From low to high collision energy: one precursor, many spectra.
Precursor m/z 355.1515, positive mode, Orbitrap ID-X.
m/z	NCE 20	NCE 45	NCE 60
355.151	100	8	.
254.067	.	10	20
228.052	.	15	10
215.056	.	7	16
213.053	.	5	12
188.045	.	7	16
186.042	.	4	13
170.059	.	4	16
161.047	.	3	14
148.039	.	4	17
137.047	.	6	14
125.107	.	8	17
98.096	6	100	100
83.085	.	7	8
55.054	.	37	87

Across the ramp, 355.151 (C17H19N6O3+) is the base peak at the low end and 98.096 (C6H12N+) at the high end.
What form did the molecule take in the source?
[M+H]+
Identify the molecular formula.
C17H18N6O3
Assigned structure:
CC1CCCN(c2nc3nonc3nc2Nc2ccc3c(c2)OCO3)C1
